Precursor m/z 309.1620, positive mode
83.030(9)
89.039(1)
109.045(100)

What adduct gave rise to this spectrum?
[M+H]+
Formulas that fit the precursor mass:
C16H21FN2O3 (+3.6 ppm), C13H26Cl2N4 (+4.1 ppm), C12H20N8S (+5.1 ppm), C11H22ClFN6O (+6.4 ppm), C13H22F6O (-9.0 ppm); 29 CHNOPSFCl formulas within 10 ppm
Which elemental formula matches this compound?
C16H21FN2O3
Composition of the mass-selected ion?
C16H22FN2O3+
What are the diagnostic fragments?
109.045 = fluorobenzyl
Q: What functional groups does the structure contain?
carboxylic acid, amide, tertiary amine, benzene ring, pyrrolidine, aryl fluoride
Can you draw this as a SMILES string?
CN(CCC(=O)O)C(=O)C1CCCN1Cc1ccc(F)cc1
Instrument:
Bruker timsTOF Pro 2
Energy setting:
60 eV
